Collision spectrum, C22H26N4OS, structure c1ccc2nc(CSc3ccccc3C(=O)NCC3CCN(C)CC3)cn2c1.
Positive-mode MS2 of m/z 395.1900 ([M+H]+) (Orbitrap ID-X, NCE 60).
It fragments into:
strong (>30%): 131.0600
medium (5-30%): 105.0443 112.1117
weak (<5%): 132.0678
